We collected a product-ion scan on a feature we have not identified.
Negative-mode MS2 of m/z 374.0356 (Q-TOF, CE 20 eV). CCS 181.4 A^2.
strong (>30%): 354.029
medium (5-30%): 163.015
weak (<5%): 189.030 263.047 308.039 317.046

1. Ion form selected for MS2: [M-H]-
2. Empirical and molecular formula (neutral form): C17H11ClFN3O4
3. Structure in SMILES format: Cc1onc(-c2ccccc2Cl)c1C(=O)Nc1cc([N+](=O)[O-])ccc1F
